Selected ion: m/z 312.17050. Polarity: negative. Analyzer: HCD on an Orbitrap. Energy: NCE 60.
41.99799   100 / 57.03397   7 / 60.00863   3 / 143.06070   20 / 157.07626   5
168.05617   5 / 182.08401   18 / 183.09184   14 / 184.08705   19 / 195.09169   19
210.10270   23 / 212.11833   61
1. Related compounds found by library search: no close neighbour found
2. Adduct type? [M-H]-
3. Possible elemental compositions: C10H27N5O4S (-1.9 ppm), C11H28FN5S2 (+2.4 ppm), C16H22F3N3 (+3.8 ppm), C18H23N3O2 (-4.0 ppm), C9H25FN7O2P (-4.3 ppm); 14 CHNOPSFCl formulas within 5 ppm
4. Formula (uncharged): C18H23N3O2
5. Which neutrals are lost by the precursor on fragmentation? C5H8O2 (a Boc group, as isobutene + CO2) to 212.11833
6. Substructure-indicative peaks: 41.99799 = cyanate
7. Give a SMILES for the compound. CC(C)(C)OC(=O)N1CCCC1c1ncc(-c2ccccc2)[nH]1
